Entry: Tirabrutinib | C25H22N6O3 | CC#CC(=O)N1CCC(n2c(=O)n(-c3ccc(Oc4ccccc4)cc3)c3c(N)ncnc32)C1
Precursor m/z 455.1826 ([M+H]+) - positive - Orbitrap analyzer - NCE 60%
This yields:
m/z 320.1139: 0.71 <C17H14N5O2+>; 227.0800: 0.47; 226.0722: 0.51 <C11H8N5O+>; 197.0600: 0.07; 150.0408: 0.46 <C5H4N5O+>; 136.0756: 0.72 <C8H10NO+>; 123.0300: 0.19; 96.0443: 0.09 <C5H6NO+>; 70.0650: 0.87 <C4H8N+>; 69.0333: 0.08 <C4H5O+>; 68.0493: 0.09 <C4H6N+>; 67.0177: 1.00 <C4H3O+>.
